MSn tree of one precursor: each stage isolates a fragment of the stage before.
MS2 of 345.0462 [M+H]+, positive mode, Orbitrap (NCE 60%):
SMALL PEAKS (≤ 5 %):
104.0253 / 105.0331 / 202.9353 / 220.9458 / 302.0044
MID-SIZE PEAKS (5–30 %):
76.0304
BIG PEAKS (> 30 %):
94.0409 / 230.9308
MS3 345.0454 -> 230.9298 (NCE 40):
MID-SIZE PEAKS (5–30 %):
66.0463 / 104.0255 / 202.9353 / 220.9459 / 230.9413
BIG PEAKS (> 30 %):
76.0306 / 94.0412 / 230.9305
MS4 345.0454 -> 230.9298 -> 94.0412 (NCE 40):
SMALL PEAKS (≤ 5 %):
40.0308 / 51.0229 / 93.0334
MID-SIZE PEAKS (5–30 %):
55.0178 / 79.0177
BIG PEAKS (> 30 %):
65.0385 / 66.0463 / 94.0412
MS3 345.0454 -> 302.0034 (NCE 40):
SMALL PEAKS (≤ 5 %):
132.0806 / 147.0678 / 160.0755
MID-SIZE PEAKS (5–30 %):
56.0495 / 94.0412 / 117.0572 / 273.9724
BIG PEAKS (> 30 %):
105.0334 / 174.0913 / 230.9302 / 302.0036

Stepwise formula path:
C13H18IN2O+ -(C6H14N2)-> C7H4IO+
C13H18IN2O+ -(C2H5N)-> C11H13INO+
- Elemental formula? C13H17IN2O
- Compound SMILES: CCN1CCN(C(=O)c2ccccc2I)CC1
